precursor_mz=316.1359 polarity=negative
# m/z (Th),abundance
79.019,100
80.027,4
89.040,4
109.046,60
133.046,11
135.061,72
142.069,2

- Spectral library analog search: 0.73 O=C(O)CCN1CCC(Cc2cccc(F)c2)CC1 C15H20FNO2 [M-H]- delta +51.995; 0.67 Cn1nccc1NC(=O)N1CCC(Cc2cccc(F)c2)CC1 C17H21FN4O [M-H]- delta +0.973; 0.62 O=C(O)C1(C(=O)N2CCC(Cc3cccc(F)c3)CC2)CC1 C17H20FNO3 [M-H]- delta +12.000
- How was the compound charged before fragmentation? [M-H]-
- How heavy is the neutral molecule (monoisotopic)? 317.1427
- Formula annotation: C18H20FNO3
- Major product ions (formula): 135.061 C9H8F-, 133.046 C9H6F-, 109.046 C7H6F-, 80.027 C5H4O-, 79.019 C5H3O-
- For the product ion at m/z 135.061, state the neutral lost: C9H11NO3
- SMILES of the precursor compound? O=C(O)c1ccoc1CN1CCC(Cc2cccc(F)c2)CC1
- Instrument: Bruker timsTOF Pro 2
- Collision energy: 60 eV
- CCS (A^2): 182.6
